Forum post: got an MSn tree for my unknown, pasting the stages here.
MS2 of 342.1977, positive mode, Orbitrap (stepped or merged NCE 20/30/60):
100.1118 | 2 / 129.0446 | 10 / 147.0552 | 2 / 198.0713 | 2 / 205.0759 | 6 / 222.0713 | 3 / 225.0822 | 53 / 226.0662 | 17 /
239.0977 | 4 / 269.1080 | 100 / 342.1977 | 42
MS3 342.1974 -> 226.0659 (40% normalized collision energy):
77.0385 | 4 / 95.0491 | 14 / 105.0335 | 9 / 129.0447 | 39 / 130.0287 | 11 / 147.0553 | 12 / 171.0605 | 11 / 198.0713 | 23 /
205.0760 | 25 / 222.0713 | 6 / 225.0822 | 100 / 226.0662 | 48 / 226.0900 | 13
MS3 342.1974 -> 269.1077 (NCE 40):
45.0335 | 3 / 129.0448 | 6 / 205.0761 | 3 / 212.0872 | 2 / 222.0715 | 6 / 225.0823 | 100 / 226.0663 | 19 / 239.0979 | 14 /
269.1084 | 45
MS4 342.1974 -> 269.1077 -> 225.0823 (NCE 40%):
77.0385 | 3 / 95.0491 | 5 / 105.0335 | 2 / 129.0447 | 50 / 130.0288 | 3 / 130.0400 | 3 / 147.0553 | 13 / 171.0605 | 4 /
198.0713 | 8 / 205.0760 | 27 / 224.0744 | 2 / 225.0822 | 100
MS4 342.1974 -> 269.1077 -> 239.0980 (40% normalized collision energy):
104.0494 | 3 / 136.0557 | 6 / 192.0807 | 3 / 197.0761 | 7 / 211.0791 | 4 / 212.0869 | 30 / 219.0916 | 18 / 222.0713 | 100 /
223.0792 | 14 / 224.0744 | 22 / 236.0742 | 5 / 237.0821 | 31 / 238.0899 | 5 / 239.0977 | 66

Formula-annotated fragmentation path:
C20H25FN3O+ -(C6H16N2)-> C14H9FNO+
Give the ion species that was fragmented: [M+H]+. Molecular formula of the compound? C20H24FN3O. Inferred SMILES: CCN(CC)CCN1C(=O)c2ccccc2NC1c1cccc(F)c1.
